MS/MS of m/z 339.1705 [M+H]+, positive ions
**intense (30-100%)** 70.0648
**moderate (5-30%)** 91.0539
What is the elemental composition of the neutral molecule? C20H22N2O3. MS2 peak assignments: 91.0539 C7H7+, 70.0648 C4H8N+. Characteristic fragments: 91.0539 = benzyl/tropylium; 70.0648 = pyrrolinium (proline/pyrrolidine immonium). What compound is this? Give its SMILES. C(=O)(Nc1ccc(C)cc1O)C1CCCN1C(=O)Cc1ccccc1. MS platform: Orbitrap ID-X. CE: NCE 60%.
